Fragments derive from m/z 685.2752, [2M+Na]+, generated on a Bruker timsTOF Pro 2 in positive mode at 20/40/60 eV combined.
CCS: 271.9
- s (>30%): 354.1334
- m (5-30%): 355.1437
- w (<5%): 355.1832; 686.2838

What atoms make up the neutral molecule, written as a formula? C19H17N5O
